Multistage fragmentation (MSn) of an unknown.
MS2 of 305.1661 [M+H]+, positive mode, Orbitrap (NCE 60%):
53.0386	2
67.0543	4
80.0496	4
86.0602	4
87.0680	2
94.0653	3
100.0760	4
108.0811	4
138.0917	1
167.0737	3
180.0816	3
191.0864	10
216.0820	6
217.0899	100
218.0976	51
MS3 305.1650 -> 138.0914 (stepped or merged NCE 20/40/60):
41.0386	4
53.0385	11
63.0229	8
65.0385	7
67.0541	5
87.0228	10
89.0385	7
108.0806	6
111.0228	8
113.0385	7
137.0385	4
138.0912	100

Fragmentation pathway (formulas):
C20H21N2O+ -(C12H9N)-> C8H12NO+
{"formula": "C20H20N2O", "smiles": "C(#CCn1c2ccccc2c2ccccc21)CN1CCOCC1"}
